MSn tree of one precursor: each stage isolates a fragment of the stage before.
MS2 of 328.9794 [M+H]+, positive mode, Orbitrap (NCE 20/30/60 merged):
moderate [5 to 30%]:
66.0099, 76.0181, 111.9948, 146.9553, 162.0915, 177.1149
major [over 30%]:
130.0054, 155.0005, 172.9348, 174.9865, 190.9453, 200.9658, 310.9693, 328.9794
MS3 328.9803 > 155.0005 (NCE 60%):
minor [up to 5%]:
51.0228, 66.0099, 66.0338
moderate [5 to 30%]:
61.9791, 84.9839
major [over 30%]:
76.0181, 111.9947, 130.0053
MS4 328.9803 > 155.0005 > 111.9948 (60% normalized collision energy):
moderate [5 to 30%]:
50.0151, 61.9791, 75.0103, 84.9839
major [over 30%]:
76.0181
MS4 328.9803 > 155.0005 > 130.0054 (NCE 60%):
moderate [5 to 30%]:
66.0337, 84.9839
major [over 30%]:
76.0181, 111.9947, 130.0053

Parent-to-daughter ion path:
C11H11BrClN4O+ -(C5H7BrN2)-> C6H4ClN2O+ -(CHNO)-> C5H3ClN+
Formula	C11H10BrClN4O
Smiles	c1nn(CC)c(C(=O)Nc2ccc(Cl)cn2)c1Br
